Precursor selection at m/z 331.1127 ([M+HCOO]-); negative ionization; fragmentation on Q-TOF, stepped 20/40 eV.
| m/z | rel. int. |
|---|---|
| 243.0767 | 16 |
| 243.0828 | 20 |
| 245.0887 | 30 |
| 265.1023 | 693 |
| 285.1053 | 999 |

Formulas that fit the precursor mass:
C13H19FN2O2S (-2.2 ppm), C21H15F (-4.5 ppm), C13H16F2N2O3 (+5.6 ppm); 34 CHNOPSFCl formulas within 10 ppm
From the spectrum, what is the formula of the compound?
C13H16F2N2O3
Proposed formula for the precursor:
C14H17F2N2O5-
Mass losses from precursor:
CH2O2 (formic acid from the adduct) to 285.1053
How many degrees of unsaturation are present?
6
What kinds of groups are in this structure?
amide; furan
Structure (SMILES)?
NC(=O)c1ccc(CNC(=O)C2CCCC(F)(F)C2)o1
